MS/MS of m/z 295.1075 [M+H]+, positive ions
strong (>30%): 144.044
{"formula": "C17H14N2O3", "fragments": "144.044 C9H6NO+", "class": "Benzenoids > Benzene and substituted derivatives", "smiles": "COC(=O)c1ccccc1NC(=O)c1c[nH]c2ccccc12", "name": "Cephalandole B", "instrument": "Orbitrap ID-X", "collision_energy": "NCE 20%"}
